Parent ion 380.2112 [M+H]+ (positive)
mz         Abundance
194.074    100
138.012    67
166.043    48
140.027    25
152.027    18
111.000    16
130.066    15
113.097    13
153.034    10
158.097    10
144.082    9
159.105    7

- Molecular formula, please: C20H30ClN3O2
- Precursor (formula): C20H31ClN3O2+
- Assigned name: 1-[1-(2-chlorophenyl)piperidin-3-yl]-3-methyl-3-[2-(oxan-4-yl)ethyl]urea
- 2D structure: CN(CCC1CCOCC1)C(=O)NC1CCCN(c2ccccc2Cl)C1
- Instrument: Bruker timsTOF Pro 2
- Which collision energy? 60 eV
- CCS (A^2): 192.2
